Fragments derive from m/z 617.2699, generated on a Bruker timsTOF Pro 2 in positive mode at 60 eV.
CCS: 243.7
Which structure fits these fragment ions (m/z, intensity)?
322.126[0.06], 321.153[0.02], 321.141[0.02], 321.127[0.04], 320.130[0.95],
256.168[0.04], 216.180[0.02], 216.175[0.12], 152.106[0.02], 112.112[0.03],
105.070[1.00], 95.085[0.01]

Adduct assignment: [2M+Na]+. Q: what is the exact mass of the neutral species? 297.1399. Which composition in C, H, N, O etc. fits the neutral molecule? C15H23NO3S. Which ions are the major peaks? 320.130 C15H23NNaO3S+; 105.070 C8H9+. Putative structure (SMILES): Cc1ccccc1CS(=O)(=O)NCC1(O)CCCCC1.
